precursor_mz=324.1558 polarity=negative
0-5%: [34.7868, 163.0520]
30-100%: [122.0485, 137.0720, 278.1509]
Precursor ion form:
[M+HCOO]-
Which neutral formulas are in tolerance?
C12H23F2N3S (-1.7 ppm), C14H21N3O3 (-2.5 ppm), C14H24ClF2N (+3.8 ppm), C11H22FN3O4 (-6.6 ppm), C10H17N9O (+7.1 ppm); 11 CHNOPSFCl formulas within 10 ppm
Formula:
C14H21N3O3
Library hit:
1-(1,4-dimethyl-6-oxo-1,6-dihydropyridin-3-yl)-3-[1-(oxolan-2-yl)ethyl]urea
Identify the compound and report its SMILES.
Cc1cc(=O)n(C)cc1NC(=O)NC(C)C1CCCO1
Instrument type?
Bruker timsTOF Pro 2
CE:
20/40/60 eV combined
Collision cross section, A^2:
181.3
